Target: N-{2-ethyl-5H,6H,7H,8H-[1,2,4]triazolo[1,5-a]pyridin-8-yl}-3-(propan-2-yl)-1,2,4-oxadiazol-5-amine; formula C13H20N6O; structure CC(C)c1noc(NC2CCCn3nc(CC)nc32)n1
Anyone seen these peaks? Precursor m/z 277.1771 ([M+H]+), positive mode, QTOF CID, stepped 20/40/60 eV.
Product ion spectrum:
68.0499 119
69.0087 208
83.0607 54
111.0556 72
150.1031 999
193.1091 608
235.1309 32
277.1779 178
CCS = 165.1
